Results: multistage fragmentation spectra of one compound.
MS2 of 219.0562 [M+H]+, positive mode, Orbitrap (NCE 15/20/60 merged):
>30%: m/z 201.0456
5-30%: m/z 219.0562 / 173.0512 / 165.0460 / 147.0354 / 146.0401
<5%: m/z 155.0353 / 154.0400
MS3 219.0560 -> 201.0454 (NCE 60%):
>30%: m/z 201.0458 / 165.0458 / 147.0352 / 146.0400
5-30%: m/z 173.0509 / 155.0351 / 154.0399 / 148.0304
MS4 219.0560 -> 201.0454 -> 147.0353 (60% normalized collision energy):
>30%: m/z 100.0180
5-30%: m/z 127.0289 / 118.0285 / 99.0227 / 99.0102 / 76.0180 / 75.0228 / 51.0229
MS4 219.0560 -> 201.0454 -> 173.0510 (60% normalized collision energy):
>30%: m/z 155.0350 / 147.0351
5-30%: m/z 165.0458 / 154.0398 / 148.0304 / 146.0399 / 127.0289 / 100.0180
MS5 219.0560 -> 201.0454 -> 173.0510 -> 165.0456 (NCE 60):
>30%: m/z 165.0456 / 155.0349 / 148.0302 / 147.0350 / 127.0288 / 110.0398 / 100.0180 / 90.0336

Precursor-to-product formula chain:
C11H8FN2O2+ -(H2O)-> C11H6FN2O+ -(C3H2O)-> C8H4FN2+
C11H8FN2O2+ -(H2O)-> C11H6FN2O+ -(CO)-> C10H6FN2+
Question: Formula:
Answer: C11H7FN2O2
Question: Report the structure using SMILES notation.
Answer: O=C(O)c1c(F)cccc1-c1ncccn1
